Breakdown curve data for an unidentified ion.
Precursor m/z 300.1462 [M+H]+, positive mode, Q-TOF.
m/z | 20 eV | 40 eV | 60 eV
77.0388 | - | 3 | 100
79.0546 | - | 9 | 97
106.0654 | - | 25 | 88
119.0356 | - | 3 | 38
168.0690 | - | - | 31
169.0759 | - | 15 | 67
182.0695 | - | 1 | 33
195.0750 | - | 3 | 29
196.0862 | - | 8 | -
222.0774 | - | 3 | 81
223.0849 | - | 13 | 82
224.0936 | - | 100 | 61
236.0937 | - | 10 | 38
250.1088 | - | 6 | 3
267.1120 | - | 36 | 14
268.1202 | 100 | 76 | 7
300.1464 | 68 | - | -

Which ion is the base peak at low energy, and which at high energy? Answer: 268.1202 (C14H14N5O+) and 77.0388 (C6H5+), respectively.
1. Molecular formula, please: C15H17N5O2
2. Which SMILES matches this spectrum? n1cnc2c(cnn2CCO)c1Nc1cccc(COC)c1
3. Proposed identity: 2-(4-{[3-(methoxymethyl)phenyl]amino}-1H-pyrazolo[3,4-d]pyrimidin-1-yl)ethan-1-ol
